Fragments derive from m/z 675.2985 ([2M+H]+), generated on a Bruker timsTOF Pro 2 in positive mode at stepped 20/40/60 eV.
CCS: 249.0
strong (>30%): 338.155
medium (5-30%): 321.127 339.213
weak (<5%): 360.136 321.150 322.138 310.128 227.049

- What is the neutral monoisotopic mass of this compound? 337.1460
- Anyone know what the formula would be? C16H23N3O3S
- Precursor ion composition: C32H47N6O6S2+
- Write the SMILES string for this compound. CC1CCCN(S(=O)(=O)c2ccc3c(c2)C(=O)NCC3)C1CN
- Name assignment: 7-{[2-(aminomethyl)-3-methylpiperidin-1-yl]sulfonyl}-1,2,3,4-tetrahydroisoquinolin-1-one
